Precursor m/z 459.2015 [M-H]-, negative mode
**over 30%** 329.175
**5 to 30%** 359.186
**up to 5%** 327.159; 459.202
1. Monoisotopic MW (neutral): 460.2097
2. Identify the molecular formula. C25H32O8
3. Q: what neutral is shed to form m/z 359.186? C4H4O3
4. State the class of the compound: Steroids and steroid derivatives / Pregnane steroids
5. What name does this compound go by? Prednisolone hemisuccinate
6. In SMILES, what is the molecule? CC12C=CC(=O)C=C1CCC1C2C(O)CC2(C)C1CCC2(O)C(=O)COC(=O)CCC(=O)O
7. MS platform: Orbitrap ID-X
8. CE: NCE 15%
